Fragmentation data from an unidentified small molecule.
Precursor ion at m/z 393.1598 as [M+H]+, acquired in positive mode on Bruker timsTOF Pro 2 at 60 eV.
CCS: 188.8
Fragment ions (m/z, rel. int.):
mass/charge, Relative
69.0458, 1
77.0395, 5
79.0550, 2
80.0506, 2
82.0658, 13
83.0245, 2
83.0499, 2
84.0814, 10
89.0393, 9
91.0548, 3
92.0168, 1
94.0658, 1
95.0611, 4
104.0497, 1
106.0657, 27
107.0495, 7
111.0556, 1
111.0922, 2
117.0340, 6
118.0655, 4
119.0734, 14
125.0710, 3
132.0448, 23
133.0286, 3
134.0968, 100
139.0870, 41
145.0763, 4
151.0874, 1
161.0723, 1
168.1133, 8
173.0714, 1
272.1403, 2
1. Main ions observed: 139.0870 C7H11N2O+, 134.0968 C9H12N+, 132.0448 C8H6NO+, 119.0734 C8H9N+, 106.0657 C7H8N+
2. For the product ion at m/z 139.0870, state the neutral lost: C11H14N2O3S
3. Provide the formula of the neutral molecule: C18H24N4O4S
4. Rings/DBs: 9
5. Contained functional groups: amide; sulfonamide; benzene ring; piperidine
6. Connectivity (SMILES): CCNS(=O)(=O)c1ccc(CC(=O)N2CCCC(c3nc(C)no3)C2)cc1
